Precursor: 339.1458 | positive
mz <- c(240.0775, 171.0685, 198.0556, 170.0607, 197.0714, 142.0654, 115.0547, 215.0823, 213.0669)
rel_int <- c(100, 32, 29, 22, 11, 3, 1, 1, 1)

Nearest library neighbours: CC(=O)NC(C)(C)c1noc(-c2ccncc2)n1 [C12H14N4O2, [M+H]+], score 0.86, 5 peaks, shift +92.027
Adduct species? [M+H]+
Formula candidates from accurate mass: C13H21F3N4OS (-0.9 ppm), C18H18N4O3 (+1.9 ppm), C13H16F2N8O (-8.8 ppm); 54 CHNOPSFCl formulas within 10 ppm
Give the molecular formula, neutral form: C18H18N4O3
Calc. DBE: 12
Write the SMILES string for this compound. c1c(Oc2ccncc2)cccc1-c1nc(C(C)(C)NC(C)=O)no1
Instrument: Bruker timsTOF Pro 2
Which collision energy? 40 eV
CCS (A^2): 193.8
